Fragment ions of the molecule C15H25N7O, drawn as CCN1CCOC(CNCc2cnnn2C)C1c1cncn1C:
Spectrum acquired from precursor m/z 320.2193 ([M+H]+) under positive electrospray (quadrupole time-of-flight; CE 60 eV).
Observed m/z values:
{"mz": [83.061,84.081,85.053,96.056,97.065,114.092,125.072,125.083],
 "intensity": [99.2,28.6,46.0,32.6,68.1,100.0,29.8,34.3]}
Collision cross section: 169.1
